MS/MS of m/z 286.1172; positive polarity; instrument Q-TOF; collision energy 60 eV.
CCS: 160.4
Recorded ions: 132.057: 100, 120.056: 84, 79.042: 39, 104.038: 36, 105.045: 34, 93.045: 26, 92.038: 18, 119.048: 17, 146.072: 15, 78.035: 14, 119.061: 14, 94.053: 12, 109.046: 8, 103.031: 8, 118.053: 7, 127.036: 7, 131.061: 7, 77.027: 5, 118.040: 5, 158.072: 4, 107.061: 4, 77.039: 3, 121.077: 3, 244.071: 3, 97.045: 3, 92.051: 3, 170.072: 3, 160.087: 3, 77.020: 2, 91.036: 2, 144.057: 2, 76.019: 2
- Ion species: [M+H]+
- Elemental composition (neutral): C13H14F3N3O
- What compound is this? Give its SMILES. N#Cc1cnccc1N1CCCC(O)(C(F)(F)F)CC1
